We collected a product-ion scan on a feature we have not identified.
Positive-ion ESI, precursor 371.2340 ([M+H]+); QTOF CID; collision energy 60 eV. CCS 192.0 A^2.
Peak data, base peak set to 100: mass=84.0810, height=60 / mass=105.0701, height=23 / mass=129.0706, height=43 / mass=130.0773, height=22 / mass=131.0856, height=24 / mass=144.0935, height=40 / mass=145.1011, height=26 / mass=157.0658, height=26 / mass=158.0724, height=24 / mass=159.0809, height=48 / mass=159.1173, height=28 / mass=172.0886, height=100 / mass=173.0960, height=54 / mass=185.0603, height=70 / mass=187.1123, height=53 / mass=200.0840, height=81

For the [M+H]+ case the neutral comes to 371.2340 - 1.0073 = 370.2267 Da.
43 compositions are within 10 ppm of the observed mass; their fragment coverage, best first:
C22H30N2O3 +2.9 ppm, 100%
C15H27FN8O2 +7.1 ppm, 87%
C17H28F2N6O -6.9 ppm, 85%
The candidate C22H30N2O3 wins on explained fragment intensity; error +2.9 ppm, RDBE 9.
Taking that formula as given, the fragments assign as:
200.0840 C13H12O2+, loss of C9H19N2O
187.1123 C13H15O+, loss of C9H16N2O2
185.0603 C12H9O2+, loss of C10H22N2O
173.0960 C12H13O+, loss of C10H18N2O2
172.0886 C12H12O+, loss of C10H19N2O2
159.0809 C11H11O+, loss of C11H20N2O2
144.0935 C11H12+, loss of C11H19N2O3
129.0706 C10H9+, loss of C12H22N2O3
84.0810 C5H10N+, loss of C17H21NO3; tetrahydropyridinium (piperidine type)
Substructures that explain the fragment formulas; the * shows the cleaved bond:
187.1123 *C1CC12CCOc1cc(C)c(C)cc12
159.0809 *C1(*)CCOc2cc(C)c(C)cc21
84.0810 *C1CCN(*)CC1
These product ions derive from CC(=O)N(C)C1CCN(C(=O)C2CC23CCOc2cc(C)c(C)cc23)CC1, molecular formula C22H30N2O3.
